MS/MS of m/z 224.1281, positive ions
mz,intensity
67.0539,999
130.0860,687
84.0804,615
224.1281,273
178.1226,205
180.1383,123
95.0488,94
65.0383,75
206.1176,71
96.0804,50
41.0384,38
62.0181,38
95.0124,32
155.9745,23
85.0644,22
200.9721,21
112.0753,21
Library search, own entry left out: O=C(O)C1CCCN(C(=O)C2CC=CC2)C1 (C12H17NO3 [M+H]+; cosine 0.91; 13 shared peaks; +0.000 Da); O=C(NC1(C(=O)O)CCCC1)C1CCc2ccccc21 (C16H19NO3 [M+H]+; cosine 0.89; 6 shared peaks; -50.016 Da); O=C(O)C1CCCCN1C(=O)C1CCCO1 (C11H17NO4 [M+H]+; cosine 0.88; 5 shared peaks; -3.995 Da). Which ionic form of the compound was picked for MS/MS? [M+H]+. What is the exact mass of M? 223.1208. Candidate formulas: C12H17NO3 (-0.1 ppm), C10H19F2NS (+0.9 ppm), C7H18ClN5O (+3.7 ppm), C6H18N5O2P (+4.5 ppm). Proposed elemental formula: C12H17NO3. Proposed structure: O=C(NC1(C(=O)O)CCCC1)C1CC=CC1. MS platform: Orbitrap ID-X. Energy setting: merged NCE 15/20/30/60.
